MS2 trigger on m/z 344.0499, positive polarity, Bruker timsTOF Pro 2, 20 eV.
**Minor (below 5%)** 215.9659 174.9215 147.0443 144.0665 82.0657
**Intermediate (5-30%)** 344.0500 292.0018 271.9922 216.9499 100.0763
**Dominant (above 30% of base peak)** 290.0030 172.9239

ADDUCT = [M+H]+
FORMULA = C14H18BrNO4
SMILES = O=C(c1ccoc1Br)N1CCOC(COCC2CC2)C1
NAME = 4-(2-bromofuran-3-carbonyl)-2-[(cyclopropylmethoxy)methyl]morpholine
